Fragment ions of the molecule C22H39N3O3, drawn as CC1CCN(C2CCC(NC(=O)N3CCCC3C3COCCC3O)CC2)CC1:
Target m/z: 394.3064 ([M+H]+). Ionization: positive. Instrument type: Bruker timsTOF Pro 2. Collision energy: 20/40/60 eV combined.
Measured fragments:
strong (30-100%): 223.1815, 394.3079 | medium (5-30%): 172.1341, 295.2029, 100.1127, 154.1233 | weak (0-5%): 81.0706
CCS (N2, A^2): 196.0
